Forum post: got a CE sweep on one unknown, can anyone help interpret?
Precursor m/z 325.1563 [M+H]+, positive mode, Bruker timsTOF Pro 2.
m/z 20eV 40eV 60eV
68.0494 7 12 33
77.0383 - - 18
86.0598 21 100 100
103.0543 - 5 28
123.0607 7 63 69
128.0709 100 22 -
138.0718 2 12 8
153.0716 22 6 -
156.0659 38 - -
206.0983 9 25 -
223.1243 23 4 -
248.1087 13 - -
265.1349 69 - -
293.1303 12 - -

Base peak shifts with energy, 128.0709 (C6H10NO2+) first, then 86.0598 (C4H8NO+) at the top of the ramp.
Q: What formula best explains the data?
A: C16H21FN2O4
Q: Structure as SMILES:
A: COCc1cc(CNC(=O)C2CC(O)CN2C(C)=O)ccc1F
